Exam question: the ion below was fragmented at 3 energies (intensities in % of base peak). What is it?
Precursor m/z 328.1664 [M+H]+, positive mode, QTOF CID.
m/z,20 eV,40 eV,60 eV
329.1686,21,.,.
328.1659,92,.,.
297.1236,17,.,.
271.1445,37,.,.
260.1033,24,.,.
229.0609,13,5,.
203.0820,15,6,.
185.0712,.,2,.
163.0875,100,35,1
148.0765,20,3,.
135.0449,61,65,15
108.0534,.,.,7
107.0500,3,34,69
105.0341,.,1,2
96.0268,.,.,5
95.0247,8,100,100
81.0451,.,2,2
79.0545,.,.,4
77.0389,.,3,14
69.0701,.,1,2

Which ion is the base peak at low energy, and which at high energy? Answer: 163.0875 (C9H11N2O+) and 95.0247 (C4H3N2O+), respectively.
Formula	C18H21N3O3
Smiles	CN(Cc1ccc(C(=O)O)cc1)C(=O)c1ccn(C2CCCC2)n1
